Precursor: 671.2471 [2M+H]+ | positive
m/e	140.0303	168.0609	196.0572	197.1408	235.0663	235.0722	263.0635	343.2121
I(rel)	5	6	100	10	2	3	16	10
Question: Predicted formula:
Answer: C15H15F2N5O2
Question: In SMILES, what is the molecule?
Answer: CN(C)C(=O)c1cn(C2CCN(c3c(F)cccc3F)C2=O)nn1
Question: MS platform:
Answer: Bruker timsTOF Pro 2
Question: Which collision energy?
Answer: 60 eV
Question: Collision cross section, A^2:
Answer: 238.8
